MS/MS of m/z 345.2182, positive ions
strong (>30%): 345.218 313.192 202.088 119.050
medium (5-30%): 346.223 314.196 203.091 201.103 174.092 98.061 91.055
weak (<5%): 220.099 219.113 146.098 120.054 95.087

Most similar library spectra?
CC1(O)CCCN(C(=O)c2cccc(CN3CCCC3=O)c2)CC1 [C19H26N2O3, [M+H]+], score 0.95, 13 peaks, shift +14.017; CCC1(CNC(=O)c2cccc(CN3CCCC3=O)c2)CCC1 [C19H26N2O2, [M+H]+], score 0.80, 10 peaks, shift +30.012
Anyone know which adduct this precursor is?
[M+H]+
What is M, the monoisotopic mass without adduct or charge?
344.2100
Chemical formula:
C20H28N2O3
Can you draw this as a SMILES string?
COCCC1(CNC(=O)c2cccc(CN3CCCC3=O)c2)CCC1
Any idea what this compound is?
N-{[1-(2-methoxyethyl)cyclobutyl]methyl}-3-[(2-oxopyrrolidin-1-yl)methyl]benzamide
Instrument:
Bruker timsTOF Pro 2
Collision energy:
20/40/60 eV combined
Collision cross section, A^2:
185.2
